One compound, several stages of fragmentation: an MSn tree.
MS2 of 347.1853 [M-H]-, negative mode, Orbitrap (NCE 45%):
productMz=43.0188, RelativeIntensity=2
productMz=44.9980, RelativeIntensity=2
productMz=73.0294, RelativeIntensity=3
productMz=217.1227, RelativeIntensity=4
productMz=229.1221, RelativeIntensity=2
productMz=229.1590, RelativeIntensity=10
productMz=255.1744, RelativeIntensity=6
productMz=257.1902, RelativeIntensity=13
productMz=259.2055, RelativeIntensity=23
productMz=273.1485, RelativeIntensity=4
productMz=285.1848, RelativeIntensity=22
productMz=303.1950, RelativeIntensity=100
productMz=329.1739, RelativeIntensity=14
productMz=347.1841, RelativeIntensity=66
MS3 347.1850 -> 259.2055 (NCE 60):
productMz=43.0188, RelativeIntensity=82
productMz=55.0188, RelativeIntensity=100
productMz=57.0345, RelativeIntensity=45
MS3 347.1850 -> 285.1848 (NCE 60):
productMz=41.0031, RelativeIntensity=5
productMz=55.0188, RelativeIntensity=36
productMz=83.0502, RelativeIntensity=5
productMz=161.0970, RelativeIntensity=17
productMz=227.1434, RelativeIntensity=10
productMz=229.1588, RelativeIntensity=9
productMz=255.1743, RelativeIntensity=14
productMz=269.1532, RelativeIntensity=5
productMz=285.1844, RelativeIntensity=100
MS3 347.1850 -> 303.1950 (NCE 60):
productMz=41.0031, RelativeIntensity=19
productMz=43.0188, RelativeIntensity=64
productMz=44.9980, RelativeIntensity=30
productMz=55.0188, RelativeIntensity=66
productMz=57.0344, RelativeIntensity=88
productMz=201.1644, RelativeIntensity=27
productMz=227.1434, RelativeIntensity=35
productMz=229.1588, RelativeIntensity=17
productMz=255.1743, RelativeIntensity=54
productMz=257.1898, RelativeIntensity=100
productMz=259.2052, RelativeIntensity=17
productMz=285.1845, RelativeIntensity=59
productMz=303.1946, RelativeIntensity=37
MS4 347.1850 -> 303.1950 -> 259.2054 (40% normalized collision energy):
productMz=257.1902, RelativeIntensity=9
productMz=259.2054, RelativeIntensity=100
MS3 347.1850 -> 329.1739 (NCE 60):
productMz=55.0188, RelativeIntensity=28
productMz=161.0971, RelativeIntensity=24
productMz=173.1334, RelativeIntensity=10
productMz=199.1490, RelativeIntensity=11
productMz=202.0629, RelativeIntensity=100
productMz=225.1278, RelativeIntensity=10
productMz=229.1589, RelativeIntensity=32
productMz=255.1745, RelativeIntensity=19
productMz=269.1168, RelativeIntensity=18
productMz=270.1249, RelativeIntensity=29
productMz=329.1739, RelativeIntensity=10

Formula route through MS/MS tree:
C20H27O5- -(C2O4)-> C18H27O-
C20H27O5- -(CH2O3)-> C19H25O2-
C20H27O5- -(CO2)-> C19H27O3- -(CO2)-> C18H27O-
C20H27O5- -(H2O)-> C20H25O4-
Formula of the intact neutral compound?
C20H28O5
Assign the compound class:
Diterpenoids
NP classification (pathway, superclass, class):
Terpenoids / Diterpenoids / Gibberellins
Exam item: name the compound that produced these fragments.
Gibberellin A14
Structure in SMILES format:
C1CC2C3(C)CCC(O)C(C)(C(=O)O)C3C(C(=O)O)C23CC(=C)C1C3
Detected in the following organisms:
Gibberella fujikuroi, Fusarium fujikuroi
